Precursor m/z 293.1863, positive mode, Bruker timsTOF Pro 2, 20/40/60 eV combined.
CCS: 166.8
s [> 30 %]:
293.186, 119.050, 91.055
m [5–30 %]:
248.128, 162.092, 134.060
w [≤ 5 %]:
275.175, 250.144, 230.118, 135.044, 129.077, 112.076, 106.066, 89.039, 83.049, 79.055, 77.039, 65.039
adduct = [M+H]+
neutral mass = 292.1787
precursor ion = C16H25N2O3+
fragments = 248.128 C14H18NO3+; 162.092 C10H12NO+; 134.060 C8H8NO+; 119.050 C8H7O+; 91.055 C7H7+
neutral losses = C2H7N (dimethylamine or ethylamine) to 248.128
diagnostic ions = 91.055 = benzyl/tropylium
formula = C16H24N2O3
rdbe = 6
groups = amide; alcohol; tertiary amine; benzene ring
smiles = CN(C)Cc1cccc(C(=O)NCC2CCC(CO)O2)c1
